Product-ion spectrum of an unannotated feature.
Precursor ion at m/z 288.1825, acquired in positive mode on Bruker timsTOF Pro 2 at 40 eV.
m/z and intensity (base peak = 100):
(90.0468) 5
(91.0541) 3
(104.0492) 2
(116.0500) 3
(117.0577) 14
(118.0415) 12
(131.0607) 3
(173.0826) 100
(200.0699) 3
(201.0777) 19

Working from [M+H]+: M = 288.1825 - 1.0073 = 287.1752 Da.
The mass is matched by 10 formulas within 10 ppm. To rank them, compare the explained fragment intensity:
C15H21N5O +2.1 ppm, 99%
C12H22FN5O2 -1.8 ppm, 21%
C13H26N3O2P -3.6 ppm, 14%
C15H29NS2 +3.8 ppm, 13%
C7H23ClFN9 +1.1 ppm, 12%
Selected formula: C15H21N5O (error +2.1 ppm, RDBE 8).
Consistent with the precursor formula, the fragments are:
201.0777 C10H9N4O+, loss of C5H13N
173.0826 C9H9N4+, loss of C6H13NO
117.0577 C8H7N+, loss of C7H15N4O
91.0541 C7H7+, loss of C8H15N5O; benzyl/tropylium
90.0468 C7H6+, loss of C8H16N5O
Structural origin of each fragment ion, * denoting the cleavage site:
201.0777 *Cc1ccc(C(=O)Nc2nnc[nH]2)cc1
91.0541 *Cc1ccc(*)cc1
90.0468 *Cc1ccc(*)cc1
The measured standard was 4-{[ethyl(propan-2-yl)amino]methyl}-N-(4H-1,2,4-triazol-3-yl)benzamide (C15H21N5O), SMILES CCN(Cc1ccc(C(=O)Nc2nnc[nH]2)cc1)C(C)C.
